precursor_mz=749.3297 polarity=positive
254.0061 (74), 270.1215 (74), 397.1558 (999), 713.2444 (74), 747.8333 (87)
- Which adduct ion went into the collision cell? [2M+H]+
- Based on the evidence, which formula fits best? C15H26N4O5S
- Calc. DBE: 5
- Instrument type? Bruker timsTOF Pro 2
- Collision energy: stepped 40/60 eV
- Collision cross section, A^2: 260.1
